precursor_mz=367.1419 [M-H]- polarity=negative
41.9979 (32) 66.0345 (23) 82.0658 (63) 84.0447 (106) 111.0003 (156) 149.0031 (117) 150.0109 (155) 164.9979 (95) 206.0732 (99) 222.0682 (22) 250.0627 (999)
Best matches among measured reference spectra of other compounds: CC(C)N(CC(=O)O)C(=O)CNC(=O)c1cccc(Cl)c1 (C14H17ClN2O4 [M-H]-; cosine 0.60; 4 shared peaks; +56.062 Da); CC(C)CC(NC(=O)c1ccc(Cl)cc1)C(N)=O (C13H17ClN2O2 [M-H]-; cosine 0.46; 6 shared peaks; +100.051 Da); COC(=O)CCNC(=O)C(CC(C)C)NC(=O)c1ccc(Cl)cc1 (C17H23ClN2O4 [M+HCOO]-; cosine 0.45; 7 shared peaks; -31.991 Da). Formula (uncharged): C18H25ClN2O4. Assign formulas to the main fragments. 250.0627 C13H13ClNO2-; 150.0109 C8H5ClN-; 149.0031 C8H4ClN-; 111.0003 C6H4Cl-; 84.0447 C4H6NO-. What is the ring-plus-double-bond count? 7. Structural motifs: ester, amide, methoxy, benzene ring, aryl chloride. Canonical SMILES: COC(=O)CCCNC(=O)C(CC(C)C)NC(=O)c1ccc(Cl)cc1. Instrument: Orbitrap ID-X, MSn scans merged into one pseudo-MS2. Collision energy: merged NCE 15/20/40/60.
